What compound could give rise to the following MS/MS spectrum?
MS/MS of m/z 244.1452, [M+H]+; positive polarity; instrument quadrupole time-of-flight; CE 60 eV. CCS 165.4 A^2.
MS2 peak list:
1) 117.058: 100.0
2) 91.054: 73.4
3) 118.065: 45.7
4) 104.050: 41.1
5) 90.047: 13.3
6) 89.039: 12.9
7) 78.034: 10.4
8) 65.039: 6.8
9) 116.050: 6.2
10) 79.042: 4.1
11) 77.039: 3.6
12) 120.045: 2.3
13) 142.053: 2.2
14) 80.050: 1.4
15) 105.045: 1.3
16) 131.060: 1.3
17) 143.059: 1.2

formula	C14H17N3O
smiles	CC(C)(C)c1noc(C2(c3cccnc3)CC2)n1
